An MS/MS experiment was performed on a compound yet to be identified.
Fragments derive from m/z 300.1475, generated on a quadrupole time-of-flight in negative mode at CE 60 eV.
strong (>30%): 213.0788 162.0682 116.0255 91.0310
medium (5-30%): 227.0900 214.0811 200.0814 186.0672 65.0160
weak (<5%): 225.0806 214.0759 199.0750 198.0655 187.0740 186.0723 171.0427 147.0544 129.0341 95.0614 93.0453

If [M-H]- is correct, the neutral compound is 300.1475 + 1.0073 = 301.1548 Da.
Note: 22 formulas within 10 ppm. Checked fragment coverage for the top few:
C7H21ClFN9O +2.0 ppm, 58%
C15H19N5O2 +3.0 ppm, 94%
C10H20ClN9 +5.8 ppm, 60%
C10H17F2N9 -9.0 ppm, 61%
Since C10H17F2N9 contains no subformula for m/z 162.0682, and C15H19N5O2 yields C8H8N3O-, the latter is preferred.
In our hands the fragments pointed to C15H19N5O2: +3.0 ppm, RDBE 9.
So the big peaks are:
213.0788 C11H9N4O-, loss of C4H9NO
200.0814 C11H10N3O-, loss of C4H8N2O
186.0672 C10H8N3O-, loss of C5H10N2O
162.0682 C8H8N3O-, loss of C7H10N2O
91.0310 C5H3N2-, loss of C10H15N3O2
Substructures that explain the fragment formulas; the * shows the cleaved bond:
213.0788 *Nc1ccc(-c2nc(C)c(C)c(=O)[nH]2)cn1
200.0814 *c1ccc(-c2nc(C)c(C)c(=O)[nH]2)cn1
162.0682 *CNC(=O)CNc1ccc(*)cn1
91.0310 *Nc1ccc(*)cn1
The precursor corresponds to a C15H19N5O2 species with structure CCNC(=O)CNc1ccc(-c2nc(C)c(C)c(=O)[nH]2)cn1.
